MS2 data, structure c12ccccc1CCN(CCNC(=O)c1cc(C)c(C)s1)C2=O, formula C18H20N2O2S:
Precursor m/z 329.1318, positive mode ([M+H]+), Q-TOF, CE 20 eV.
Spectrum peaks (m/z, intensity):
139.022 858 C7H7OS+
173.108 401 C11H13N2+
174.092 820 C11H12NO+
182.064 139 C9H12NOS+
217.098 999 C12H13N2O2+
311.122 23 C18H19N2OS+
329.132 338 C18H21N2O2S+
Collision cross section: 180.3
